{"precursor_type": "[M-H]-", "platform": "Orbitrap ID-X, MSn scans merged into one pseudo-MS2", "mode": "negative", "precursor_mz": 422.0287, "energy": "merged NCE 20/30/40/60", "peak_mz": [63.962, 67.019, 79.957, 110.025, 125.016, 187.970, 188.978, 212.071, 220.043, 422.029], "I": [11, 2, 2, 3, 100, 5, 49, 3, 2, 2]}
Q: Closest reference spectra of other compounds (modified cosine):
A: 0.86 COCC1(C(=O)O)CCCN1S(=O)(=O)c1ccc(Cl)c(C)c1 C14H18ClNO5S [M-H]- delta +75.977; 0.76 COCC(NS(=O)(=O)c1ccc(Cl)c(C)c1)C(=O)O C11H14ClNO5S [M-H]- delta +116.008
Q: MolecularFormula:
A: C19H18ClNO4S2
Q: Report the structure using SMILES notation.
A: O=C(NCCc1cccs1)c1ccc(CS(=O)(=O)Cc2ccccc2Cl)o1
